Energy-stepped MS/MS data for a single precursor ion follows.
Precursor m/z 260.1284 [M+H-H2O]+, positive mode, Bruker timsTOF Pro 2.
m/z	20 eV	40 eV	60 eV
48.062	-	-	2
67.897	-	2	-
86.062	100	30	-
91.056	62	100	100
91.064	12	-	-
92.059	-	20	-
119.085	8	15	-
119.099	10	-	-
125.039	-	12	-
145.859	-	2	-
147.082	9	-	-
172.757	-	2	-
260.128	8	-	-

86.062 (C4H8NO+) is most intense at low collision energy but is overtaken by 91.056 (C7H7+) at high collision energy.
Q: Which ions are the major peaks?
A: 119.085 C9H11+, 91.064 C3H9NO2+, 91.056 C7H7+, 86.062 C4H8NO+
Q: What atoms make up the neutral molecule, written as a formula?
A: C15H19NO4
Q: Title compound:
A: 4-(2-methyl-3-phenylpropanoyl)morpholine-3-carboxylic acid
Q: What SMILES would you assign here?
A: CC(Cc1ccccc1)C(=O)N1CCOCC1C(=O)O
